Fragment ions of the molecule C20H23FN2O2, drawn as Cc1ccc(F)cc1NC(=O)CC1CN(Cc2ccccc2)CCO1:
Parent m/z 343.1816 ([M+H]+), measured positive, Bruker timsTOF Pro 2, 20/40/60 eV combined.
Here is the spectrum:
91.0547, 73; 148.0568, 7; 149.0638, 11; 152.1076, 8; 164.0875, 14; 192.0825, 100; 218.1180, 6; 343.1826, 39
